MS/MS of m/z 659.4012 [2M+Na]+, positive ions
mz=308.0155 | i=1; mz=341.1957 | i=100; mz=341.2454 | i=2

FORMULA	C17H26N4O2
FRAGMENTS	341.1957 C17H26N4NaO2+
RDBE	7
INSTRUMENT	Bruker timsTOF Pro 2
COLLISION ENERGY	60 eV
CCS	241.2
